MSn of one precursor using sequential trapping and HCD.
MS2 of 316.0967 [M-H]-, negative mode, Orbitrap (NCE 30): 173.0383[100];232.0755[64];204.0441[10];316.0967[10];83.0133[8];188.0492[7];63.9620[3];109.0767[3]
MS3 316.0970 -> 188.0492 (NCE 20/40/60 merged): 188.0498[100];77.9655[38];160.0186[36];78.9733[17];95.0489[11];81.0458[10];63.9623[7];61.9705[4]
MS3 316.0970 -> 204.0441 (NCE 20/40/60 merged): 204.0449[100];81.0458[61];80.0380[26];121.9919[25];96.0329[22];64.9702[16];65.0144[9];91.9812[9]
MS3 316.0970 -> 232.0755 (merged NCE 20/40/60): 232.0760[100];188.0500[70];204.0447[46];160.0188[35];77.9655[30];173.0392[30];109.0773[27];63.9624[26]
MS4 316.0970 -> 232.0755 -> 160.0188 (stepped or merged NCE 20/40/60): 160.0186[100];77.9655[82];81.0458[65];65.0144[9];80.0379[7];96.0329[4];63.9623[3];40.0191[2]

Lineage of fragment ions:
C12H18N3O5S- -(C6H8O3)-> C6H10N3O2S-
C12H18N3O5S- -(C6H8O2)-> C6H10N3O3S-
C12H18N3O5S- -(C4H4O2)-> C8H14N3O3S- -(C4H8O)-> C4H6N3O2S-
FORMULA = C12H19N3O5S
SMILES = CCn1cc(S(=O)(=O)N2CCOC(CC(=O)O)C2)nc1C
